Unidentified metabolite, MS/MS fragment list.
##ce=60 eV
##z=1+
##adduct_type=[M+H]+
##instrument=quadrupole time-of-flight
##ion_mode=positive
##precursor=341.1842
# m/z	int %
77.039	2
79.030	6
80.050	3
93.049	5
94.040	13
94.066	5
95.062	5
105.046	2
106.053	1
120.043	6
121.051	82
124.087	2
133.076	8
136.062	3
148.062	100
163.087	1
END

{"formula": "C16H20N8O", "rdbe": "11", "smiles": "CN1C(=O)CCC(CNc2ccc3nncn3n2)C1c1cnn(C)c1"}
